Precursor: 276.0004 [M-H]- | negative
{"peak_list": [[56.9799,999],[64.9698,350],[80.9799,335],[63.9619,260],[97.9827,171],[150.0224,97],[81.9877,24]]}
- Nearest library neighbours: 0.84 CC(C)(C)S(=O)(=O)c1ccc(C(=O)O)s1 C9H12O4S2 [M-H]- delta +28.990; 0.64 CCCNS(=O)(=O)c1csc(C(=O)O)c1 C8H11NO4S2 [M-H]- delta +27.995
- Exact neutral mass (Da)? 277.0079
- Molecular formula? C9H11NO5S2
- Putative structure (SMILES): O=C(O)c1ccc(S(=O)(=O)N2CCOCC2)s1
- Instrument: Orbitrap ID-X
- Energy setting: NCE 60%
